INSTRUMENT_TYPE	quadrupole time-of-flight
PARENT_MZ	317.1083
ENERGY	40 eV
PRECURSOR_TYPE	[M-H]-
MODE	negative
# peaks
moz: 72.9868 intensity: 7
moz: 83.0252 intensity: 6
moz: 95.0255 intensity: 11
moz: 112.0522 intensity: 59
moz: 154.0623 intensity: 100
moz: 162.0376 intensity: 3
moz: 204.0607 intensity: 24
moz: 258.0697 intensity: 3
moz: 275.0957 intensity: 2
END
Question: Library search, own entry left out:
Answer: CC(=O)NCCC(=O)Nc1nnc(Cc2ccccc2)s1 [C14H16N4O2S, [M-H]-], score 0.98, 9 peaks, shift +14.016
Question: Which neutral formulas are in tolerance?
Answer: C15H18N4O2S (+1.7 ppm), C11H18N4O7 (-6.2 ppm), C16H19N2O3P (+7.1 ppm); 58 CHNOPSFCl formulas within 10 ppm
Question: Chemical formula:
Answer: C15H18N4O2S
Question: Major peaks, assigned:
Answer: 204.0607 C10H10N3S-; 95.0255 C4H3N2O-; 83.0252 C3H3N2O-
Question: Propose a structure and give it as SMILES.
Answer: CC(=O)NCCC(=O)Nc1nnc(Cc2ccc(C)cc2)s1
